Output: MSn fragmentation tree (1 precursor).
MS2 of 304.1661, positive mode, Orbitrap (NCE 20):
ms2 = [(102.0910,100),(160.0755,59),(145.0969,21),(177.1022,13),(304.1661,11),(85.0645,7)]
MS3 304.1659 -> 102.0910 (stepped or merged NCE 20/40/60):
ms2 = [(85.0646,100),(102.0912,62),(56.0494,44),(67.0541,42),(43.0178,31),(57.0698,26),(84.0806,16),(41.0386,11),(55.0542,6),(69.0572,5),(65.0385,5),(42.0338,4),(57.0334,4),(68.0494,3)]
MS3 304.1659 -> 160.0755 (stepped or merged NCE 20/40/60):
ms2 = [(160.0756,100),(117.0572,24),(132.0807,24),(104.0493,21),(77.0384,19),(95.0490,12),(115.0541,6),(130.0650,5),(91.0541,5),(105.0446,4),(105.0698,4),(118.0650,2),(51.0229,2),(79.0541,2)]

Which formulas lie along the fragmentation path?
C16H22N3O3+ -(C11H10N2O2)-> C5H12NO+
C16H22N3O3+ -(C6H12N2O2)-> C10H10NO+
- Which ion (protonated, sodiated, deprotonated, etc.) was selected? [M+H]+
- Provide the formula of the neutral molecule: C16H21N3O3
- Suggested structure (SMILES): C(=O)(NCC1CCCO1)NC1CC(=O)N(c2ccccc2)C1
